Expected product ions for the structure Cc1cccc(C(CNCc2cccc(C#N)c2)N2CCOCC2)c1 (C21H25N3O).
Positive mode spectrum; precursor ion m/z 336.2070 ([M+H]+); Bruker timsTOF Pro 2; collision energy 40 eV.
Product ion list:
<mz>249.139 204.139 133.089 118.065 116.050 89.039 88.076</mz>
<intensity>8 5 13 3 100 5 5</intensity>
<assignment>"C17H17N2+" "C13H18NO+" "C9H11N+" "C8H8N+" "C8H6N+" "C7H5+" "C4H10NO+"</assignment>
Collision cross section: 182.8
